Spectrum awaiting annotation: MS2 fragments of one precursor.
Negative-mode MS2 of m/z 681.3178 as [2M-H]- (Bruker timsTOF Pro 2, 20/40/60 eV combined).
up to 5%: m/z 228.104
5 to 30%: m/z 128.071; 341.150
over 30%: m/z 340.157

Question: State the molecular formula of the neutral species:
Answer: C20H23NO4
Question: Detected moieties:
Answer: carboxylic acid, amide, benzene ring
Question: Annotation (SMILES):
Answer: O=C(O)C(CNC(=O)C1CCCOC1)Cc1ccc2ccccc2c1
